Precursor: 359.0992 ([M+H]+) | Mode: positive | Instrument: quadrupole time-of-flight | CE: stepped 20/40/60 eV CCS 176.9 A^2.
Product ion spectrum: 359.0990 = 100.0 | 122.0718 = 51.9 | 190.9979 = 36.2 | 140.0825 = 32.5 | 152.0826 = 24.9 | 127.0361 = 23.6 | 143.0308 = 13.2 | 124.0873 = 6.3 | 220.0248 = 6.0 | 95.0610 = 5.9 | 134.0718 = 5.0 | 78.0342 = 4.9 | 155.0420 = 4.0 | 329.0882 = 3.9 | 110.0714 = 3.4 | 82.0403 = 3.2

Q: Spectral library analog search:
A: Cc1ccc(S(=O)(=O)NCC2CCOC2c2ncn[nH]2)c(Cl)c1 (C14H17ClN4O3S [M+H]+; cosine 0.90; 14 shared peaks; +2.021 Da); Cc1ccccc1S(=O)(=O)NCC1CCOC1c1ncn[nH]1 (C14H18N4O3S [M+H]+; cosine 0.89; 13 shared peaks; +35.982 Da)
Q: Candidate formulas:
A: C14H16F2N4O3S (+2.3 ppm), C13H19Cl2F3N4 (-5.5 ppm), C12H16ClFN8S (+7.8 ppm); 123 CHNOPSFCl formulas within 10 ppm
Q: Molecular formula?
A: C14H16F2N4O3S
Q: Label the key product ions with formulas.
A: 190.9979 C7H5F2O2S+, 127.0361 C7H5F2+, 122.0718 C6H8N3+
Q: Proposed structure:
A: Cc1cc(S(=O)(=O)NCC2CCOC2c2ncn[nH]2)c(F)cc1F
Q: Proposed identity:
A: 2,4-difluoro-5-methyl-N-{[(2S,3S)-2-(1H-1,2,4-triazol-5-yl)oxolan-3-yl]methyl}benzene-1-sulfonamide
